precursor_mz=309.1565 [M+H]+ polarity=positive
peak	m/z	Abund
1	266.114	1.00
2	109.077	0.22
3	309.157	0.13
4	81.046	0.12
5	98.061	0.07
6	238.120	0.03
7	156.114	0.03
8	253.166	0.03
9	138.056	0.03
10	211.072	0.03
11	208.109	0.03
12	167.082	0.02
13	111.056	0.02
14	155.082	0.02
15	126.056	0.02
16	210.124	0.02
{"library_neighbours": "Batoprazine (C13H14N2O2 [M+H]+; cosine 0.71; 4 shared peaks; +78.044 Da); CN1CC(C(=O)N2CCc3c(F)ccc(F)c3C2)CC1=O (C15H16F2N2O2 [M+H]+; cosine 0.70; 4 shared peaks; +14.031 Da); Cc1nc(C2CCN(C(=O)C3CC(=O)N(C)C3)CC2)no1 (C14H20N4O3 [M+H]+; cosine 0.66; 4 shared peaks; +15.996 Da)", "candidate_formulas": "C14H20N4O4 (+2.5 ppm), C12H22F2N4OS (+3.2 ppm), C14H20F4N2O (-6.3 ppm), C13H24O8 (+6.8 ppm), C16H24ClF3 (-8.6 ppm); 24 CHNOPSFCl formulas within 10 ppm", "formula": "C14H20N4O4", "precursor_ion": "C14H21N4O4+", "fragments": "266.114 C12H16N3O4+; 238.120 C11H16N3O3+; 109.077 C6H9N2+; 98.061 C5H8NO+; 81.046 C4H5N2+", "groups": "amide; lactam", "smiles": "CCc1noc(COC2CN(C(=O)C3CC(=O)N(C)C3)C2)n1", "name": "4-{3-[(3-ethyl-1,2,4-oxadiazol-5-yl)methoxy]azetidine-1-carbonyl}-1-methylpyrrolidin-2-one", "instrument": "Bruker timsTOF Pro 2", "collision_energy": "20/40/60 eV combined", "ccs": "164.3"}
